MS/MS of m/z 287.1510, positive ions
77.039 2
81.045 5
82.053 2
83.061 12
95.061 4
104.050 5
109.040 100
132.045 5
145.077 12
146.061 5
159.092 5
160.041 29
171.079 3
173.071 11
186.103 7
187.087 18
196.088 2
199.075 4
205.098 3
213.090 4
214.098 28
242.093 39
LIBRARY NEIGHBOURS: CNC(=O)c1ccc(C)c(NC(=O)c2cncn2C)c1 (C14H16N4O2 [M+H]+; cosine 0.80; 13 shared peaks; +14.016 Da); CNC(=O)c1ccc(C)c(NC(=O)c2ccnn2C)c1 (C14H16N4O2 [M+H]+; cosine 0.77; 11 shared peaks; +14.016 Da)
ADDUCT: [M+H]+
FORMULA: C15H18N4O2
FRAGMENTS: 242.093 C13H12N3O2+; 160.041 C9H6NO2+; 109.040 C5H5N2O+
NEUTRAL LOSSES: C2H7N (dimethylamine or ethylamine) to 242.093
RDBE: 9
SMILES: C(=O)(NCC)c1ccc(C)c(NC(=O)c2cncn2C)c1
NAME: N-[5-(ethylcarbamoyl)-2-methylphenyl]-1-methyl-1H-imidazole-5-carboxamide
INSTRUMENT: Bruker timsTOF Pro 2
COLLISION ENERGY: 40 eV
CCS: 169.5
